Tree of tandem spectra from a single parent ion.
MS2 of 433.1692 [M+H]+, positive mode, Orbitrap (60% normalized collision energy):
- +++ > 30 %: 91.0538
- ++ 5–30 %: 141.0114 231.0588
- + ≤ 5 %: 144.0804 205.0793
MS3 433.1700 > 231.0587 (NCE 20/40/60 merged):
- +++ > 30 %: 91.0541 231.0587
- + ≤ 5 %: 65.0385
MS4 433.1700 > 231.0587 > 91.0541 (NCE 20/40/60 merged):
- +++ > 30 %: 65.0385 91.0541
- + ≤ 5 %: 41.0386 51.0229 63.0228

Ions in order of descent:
C24H25N4O2S+ -(C12H14N2O)-> C12H11N2OS+ -(C5H4N2OS)-> C7H7+
Which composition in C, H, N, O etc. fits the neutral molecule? C24H24N4O2S
Proposed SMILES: C(C)(=O)N(Cc1ccccc1)c1nc(C)c(C(=O)NCCc2c[nH]c3ccccc23)s1
